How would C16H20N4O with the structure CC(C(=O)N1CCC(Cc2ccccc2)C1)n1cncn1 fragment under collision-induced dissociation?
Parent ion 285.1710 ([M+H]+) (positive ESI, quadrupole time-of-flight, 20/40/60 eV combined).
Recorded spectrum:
91.055:35 (C7H7+);117.071:12 (C9H9+);131.086:9 (C10H11+);
145.102:7 (C11H13+);160.113:16 (C11H14N+);188.144:100 (C13H18N+);
216.139:51 (C14H18NO+);285.171:69 (C16H21N4O+)
CCS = 174.1
